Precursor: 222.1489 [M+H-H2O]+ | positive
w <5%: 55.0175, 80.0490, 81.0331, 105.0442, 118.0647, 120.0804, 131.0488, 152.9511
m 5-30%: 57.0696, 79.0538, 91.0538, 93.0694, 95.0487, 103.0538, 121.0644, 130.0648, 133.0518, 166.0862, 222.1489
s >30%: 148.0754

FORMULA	C13H21NO3
SMILES	CC(C)(C)NCC(O)c1ccc(O)c(CO)c1
NAME	Salbutamol
INSTRUMENT	Orbitrap ID-X
COLLISION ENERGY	merged NCE 20/30/60
